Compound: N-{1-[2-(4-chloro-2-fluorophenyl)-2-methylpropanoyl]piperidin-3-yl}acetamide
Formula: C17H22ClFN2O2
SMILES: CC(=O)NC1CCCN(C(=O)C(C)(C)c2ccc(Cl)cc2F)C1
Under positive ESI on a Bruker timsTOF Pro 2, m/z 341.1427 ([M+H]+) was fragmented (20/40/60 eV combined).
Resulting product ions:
MZ, RelativeIntensity, assignment
143.0062, 100, 
171.0375, 77, C9H9ClF+
84.0809, 46, C5H10N+
341.1430, 28, C17H23ClFN2O2+
143.1182, 20, C7H15N2O+
125.1075, 12, C7H13N2+
126.0914, 4, C7H12NO+
299.1318, 3, C15H21ClFN2O+
282.1059, 3, C15H18ClFNO+
Collision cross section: 174.1
